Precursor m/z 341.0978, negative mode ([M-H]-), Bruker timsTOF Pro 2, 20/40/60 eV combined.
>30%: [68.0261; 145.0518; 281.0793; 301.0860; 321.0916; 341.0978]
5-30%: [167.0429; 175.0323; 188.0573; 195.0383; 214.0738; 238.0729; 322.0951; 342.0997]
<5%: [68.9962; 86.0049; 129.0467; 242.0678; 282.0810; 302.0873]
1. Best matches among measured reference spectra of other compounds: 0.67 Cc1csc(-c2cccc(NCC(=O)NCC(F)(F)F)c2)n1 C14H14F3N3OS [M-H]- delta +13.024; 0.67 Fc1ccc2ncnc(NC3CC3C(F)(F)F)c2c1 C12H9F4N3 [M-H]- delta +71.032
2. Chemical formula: C13H13F3N6O2
3. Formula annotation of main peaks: 321.0916 C13H11F2N6O2-; 145.0518 C7H5N4-; 68.0261 C2H2N3-
4. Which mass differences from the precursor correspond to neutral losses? FH (hydrogen fluoride) to 321.0916
5. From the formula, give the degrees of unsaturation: 9
6. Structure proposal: n1(-c2cc(C(=O)NC(C)C(=O)NCC(F)(F)F)ccn2)cncn1
